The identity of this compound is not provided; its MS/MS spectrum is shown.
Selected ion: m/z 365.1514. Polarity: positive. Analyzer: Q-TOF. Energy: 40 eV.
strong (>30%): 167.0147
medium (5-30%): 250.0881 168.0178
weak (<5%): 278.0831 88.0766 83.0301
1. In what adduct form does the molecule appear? [M+H]+
2. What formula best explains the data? C18H21FN2O5
3. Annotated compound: 3-fluoro-4-[3-(morpholine-4-carbonyl)piperidine-1-carbonyl]benzoic acid
4. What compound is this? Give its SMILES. O=C(O)c1ccc(C(=O)N2CCCC(C(=O)N3CCOCC3)C2)c(F)c1
